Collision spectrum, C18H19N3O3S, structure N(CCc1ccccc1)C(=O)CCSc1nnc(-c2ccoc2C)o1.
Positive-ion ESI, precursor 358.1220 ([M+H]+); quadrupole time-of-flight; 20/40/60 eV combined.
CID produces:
(77.039,6) C6H5+
(79.054,8) C6H7+
(102.001,6) C3H4NOS+
(103.055,7) C8H7+
(105.070,100) C8H9+
(107.037,4)
(122.097,15) C8H12N+
(123.055,3) C6H7N2O+
(176.108,80) C11H14NO+
(183.023,3)
(209.038,15)
(237.033,14)
(358.122,5) C18H20N3O3S+
CCS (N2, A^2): 183.0
